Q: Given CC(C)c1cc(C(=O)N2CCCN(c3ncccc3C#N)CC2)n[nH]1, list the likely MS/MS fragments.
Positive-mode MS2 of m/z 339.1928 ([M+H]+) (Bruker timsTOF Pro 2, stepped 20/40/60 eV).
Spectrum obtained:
94.0530:4[C5H6N2+] 122.0479:9 132.0558:6[C7H6N3+] 136.0872:2[C7H10N3+] 137.0716:100[C7H9N2O+] 146.0718:4[C8H8N3+] 160.0874:7[C9H10N3+] 194.1294:6[C10H16N3O+] 203.1296:11[C11H15N4+] 339.1935:55[C18H23N6O+]
CCS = 181.0
